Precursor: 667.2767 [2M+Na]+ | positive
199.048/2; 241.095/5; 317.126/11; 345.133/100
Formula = C18H18N4O2
Groups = amide; benzene ring
Smiles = Cc1ccccc1C(C)NC(=O)Cn1nnc2ccccc2c1=O
Instrument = Bruker timsTOF Pro 2
Collision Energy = 20/40/60 eV combined
Ccs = 245.3
